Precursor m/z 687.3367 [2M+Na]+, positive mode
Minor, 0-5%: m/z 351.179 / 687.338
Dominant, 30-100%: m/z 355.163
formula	C18H24N2O4
precursor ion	C36H48N4NaO8+
instrument	Bruker timsTOF Pro 2
collision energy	20 eV
ccs	262.0
